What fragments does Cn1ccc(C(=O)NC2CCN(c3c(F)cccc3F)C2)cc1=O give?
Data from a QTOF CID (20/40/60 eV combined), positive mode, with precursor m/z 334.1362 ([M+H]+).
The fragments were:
strong (>30%): 182.0783 [C10H10F2N+] 334.1367 [C17H18F2N3O2+]
medium (5-30%): 80.0502 108.0449 [C6H6NO+] 136.0399 [C7H6NO2+] 140.0316 [C7H4F2N+] 142.0471 [C7H6F2N+]
weak (<5%): 120.0249 [C7H3FN+]
